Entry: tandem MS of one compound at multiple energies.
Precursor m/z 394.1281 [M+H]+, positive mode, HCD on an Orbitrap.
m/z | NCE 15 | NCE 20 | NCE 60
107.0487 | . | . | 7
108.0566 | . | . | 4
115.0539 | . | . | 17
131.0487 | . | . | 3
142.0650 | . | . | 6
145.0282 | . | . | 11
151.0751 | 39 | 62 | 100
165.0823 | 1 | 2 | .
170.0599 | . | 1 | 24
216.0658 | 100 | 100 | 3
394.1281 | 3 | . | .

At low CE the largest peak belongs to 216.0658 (C12H10NO3+); by high CE, 151.0751 (C9H11O2+) is largest.
Which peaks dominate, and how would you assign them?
216.0658 C12H10NO3+, 170.0599 C11H8NO+, 151.0751 C9H11O2+, 145.0282 C9H5O2+, 115.0539 C9H7+
What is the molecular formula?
C22H19NO6
Proposed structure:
c1cccc2oc(-c3cc(COC(=O)Cc4ccc(OC)c(OC)c4)no3)cc12
